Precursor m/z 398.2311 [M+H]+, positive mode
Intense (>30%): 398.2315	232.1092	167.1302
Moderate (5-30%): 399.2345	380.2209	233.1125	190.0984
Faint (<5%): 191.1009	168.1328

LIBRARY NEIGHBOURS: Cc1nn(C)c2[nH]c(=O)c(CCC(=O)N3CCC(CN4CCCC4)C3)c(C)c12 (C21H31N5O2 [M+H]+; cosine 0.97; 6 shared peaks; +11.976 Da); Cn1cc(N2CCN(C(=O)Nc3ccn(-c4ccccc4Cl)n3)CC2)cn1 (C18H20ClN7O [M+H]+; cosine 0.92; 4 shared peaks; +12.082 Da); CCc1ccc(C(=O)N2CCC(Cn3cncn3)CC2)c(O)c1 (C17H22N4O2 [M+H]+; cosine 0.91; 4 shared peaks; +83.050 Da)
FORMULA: C20H27N7O2
FRAGMENTS: 232.1092 C12H14N3O2+, 190.0984 C10H12N3O+, 167.1302 C8H15N4+
SMILES: Cc1cc(CNC(=O)CCc2c(C)c3c(C)nn(C)c3[nH]c2=O)nc(N(C)C)n1
INSTRUMENT: Bruker timsTOF Pro 2
COLLISION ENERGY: 20 eV
CCS: 201.6
